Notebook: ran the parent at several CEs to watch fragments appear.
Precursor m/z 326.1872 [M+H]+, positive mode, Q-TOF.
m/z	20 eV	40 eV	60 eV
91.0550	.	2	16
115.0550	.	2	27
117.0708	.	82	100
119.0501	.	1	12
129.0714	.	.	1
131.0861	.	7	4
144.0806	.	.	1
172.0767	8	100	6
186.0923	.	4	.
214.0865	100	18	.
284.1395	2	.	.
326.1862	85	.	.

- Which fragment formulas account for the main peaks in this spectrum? 214.0865 C13H12NO2+, 172.0767 C11H10NO+, 91.0550 C7H7+
- Formula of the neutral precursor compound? C19H23N3O2
- Canonical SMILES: Cc1ccc(-c2cnc(CCC(=O)N(CCC#N)C(C)C)o2)cc1
